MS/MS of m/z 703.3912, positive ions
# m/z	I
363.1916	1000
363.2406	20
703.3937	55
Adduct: [2M+Na]+
Formula: C18H24N6O
Precursor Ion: C36H48N12NaO2+
Instrument: Bruker timsTOF Pro 2
Collision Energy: stepped 20/40/60 eV
Ccs: 275.1
